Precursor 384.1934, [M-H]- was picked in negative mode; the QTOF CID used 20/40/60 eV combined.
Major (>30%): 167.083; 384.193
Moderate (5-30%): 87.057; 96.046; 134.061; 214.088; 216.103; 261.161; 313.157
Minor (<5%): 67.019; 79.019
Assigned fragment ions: 261.161 C15H21N2O2-, 216.103 C13H14NO2-, 214.088 C13H12NO2-, 167.083 C8H11N2O2-, 134.061 C8H8NO-, 96.046 C5H6NO-, 87.057 C3H7N2O-, 67.019 C4H3O-. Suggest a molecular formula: C21H27N3O4. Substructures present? amide; benzene ring; furan. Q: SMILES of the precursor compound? Cc1ccccc1C(=O)NC(C(=O)N(C)CC(=O)NCc1ccco1)C(C)C.
